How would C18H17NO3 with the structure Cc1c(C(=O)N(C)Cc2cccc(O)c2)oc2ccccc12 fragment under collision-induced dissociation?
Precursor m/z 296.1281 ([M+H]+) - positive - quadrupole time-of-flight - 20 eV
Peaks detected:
107.0495 (100, C7H7O+), 296.1289 (55, C18H18NO3+), 145.0654 (18), 159.0444 (7, C10H7O2+), 211.1124 (4), 239.1089 (4), 77.0385 (2, C6H5+), 172.0762 (2, C11H10NO+), 202.0863 (2, C12H12NO2+)
CCS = 169.7
